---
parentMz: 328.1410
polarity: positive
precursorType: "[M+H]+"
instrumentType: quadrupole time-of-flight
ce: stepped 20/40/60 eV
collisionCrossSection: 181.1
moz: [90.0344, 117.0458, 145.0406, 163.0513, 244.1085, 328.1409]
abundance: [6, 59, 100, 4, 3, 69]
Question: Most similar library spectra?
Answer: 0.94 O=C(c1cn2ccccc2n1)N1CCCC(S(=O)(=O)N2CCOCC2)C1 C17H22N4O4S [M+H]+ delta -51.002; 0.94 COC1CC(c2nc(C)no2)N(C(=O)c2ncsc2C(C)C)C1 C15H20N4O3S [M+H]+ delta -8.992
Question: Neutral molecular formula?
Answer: C16H17N5O3
Question: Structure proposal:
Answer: Cc1noc(C2C(C)OCCN2C(=O)c2cc3cnccc3[nH]2)n1
